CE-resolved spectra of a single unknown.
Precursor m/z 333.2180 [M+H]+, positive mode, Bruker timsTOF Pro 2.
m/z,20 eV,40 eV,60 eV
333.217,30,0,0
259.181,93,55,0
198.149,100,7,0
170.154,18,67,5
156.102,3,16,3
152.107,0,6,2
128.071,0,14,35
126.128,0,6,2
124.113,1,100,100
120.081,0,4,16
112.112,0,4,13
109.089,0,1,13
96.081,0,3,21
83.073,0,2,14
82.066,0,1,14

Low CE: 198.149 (C11H20NO2+) most intense. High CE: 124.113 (C8H14N+) most intense.
fragments	259.181 C16H23N2O+, 198.149 C11H20NO2+, 170.154 C10H20NO+, 156.102 C8H14NO2+, 124.113 C8H14N+, 120.081 C8H10N+, 112.112 C7H14N+, 109.089 C7H11N+
formula	C19H28N2O3
smiles	c1ccc(C)c(NC(=O)CN2CCCC2(CCC)C(=O)OCC)c1
